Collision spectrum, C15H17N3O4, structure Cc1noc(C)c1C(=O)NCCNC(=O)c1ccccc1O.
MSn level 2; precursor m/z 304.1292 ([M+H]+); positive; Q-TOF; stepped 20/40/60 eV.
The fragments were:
| m/z | rel. int. | ion |
|---|---|---|
| 121.029 | 100 | C7H5O2+ |
| 167.082 | 59 | C8H11N2O2+ |
| 184.109 | 53 | C8H14N3O2+ |
| 93.034 | 16 | C6H5O+ |
| 124.040 | 13 | C6H6NO2+ |
| 82.029 | 13 | C4H4NO+ |
| 81.045 | 11 | C4H5N2+ |
| 304.129 | 8 | C15H18N3O4+ |
| 163.087 | 8 | C9H11N2O+ |
| 164.071 | 7 | C9H10NO2+ |
| 123.056 | 7 | C6H7N2O+ |
| 65.039 | 3 | C5H5+ |
CCS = 173.2
